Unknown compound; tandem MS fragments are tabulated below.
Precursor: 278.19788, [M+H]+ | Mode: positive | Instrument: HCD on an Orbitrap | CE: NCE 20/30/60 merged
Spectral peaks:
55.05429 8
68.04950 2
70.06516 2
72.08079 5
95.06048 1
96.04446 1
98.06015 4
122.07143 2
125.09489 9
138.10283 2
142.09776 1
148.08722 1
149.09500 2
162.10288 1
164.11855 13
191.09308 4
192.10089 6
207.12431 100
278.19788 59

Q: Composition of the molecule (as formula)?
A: C14H23N5O
Q: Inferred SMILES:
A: C1CCCN1C(=O)NC1CCc2nnc(C(C)C)n2C1
